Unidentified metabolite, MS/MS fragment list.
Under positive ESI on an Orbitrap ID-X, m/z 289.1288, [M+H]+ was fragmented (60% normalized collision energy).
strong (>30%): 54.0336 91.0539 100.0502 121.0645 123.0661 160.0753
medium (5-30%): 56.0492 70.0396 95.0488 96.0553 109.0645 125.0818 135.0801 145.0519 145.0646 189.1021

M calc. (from [M+H]+): 289.1288 - 1.0073 = 288.1215 Da
Exam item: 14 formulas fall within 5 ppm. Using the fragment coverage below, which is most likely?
C9H17ClN8O +0.5 ppm, 97%
C8H17N8O2P +1.1 ppm, 100%
C12H18F2N4S -1.7 ppm, 48%
C13H20O7 +2.2 ppm, 35%
C14H16N4O3 -2.5 ppm, 100%
Tied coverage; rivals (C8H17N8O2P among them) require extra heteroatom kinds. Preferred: C14H16N4O3, -2.5 ppm, RDBE 9.
Candidate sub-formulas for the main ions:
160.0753 C10H10NO+, loss of C4H7N3O2
125.0818 C5H9N4+, loss of C9H8O3
123.0661 C5H7N4+, loss of C9H10O3
121.0645 C8H9O+, loss of C6H8N4O2
96.0553 C4H6N3+, loss of C10H11NO3
91.0539 C7H7+, loss of C7H10N4O3; benzyl/tropylium
70.0396 C2H4N3+, loss of C12H13NO3
56.0492 C3H6N+, loss of C11H11N3O3
54.0336 C3H4N+, loss of C11H13N3O3
Suggested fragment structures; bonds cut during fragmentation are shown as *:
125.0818 *N1CCn2cnnc2C1
123.0661 *N1CCn2cnnc2C1
121.0645 *C(*)c1cccc(OC)c1
70.0396 *c1nncn1*
What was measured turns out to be C(=O)(C(O)c1cccc(OC)c1)N1CCn2cnnc2C1, i.e. C14H16N4O3.
